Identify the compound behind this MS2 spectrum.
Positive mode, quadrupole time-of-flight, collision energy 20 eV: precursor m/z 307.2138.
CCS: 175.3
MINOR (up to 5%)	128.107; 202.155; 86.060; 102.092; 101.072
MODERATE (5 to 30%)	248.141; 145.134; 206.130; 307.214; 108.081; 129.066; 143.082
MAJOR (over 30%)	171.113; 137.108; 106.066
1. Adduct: [M+H]+
2. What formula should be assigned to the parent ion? C16H27N4O2+
3. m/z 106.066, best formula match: C7H8N+
4. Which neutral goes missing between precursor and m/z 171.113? C8H12N2
5. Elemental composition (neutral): C16H26N4O2
6. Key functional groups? amide; urea; pyridine
7. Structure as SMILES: CC(C)NC(=O)CC(C)NC(=O)N(C)C(C)c1cccnc1
